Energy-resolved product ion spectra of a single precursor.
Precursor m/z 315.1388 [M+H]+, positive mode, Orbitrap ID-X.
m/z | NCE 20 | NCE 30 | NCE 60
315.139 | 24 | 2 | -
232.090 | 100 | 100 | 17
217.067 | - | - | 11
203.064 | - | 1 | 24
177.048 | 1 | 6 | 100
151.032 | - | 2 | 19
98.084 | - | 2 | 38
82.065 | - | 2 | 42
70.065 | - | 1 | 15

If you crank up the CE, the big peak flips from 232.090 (C12H14N3S+) to 177.048 (C9H9N2S+).
fragments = 232.090 C12H14N3S+, 217.067 C11H11N3S+, 203.064 C11H11N2S+, 177.048 C9H9N2S+, 151.032 C7H7N2S+, 98.084 C5H10N2+, 82.065 C5H8N+, 70.065 C4H8N+
formula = C15H18N6S
smiles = Cn1ncnc1CN1CCN(c2nsc3ccccc23)CC1
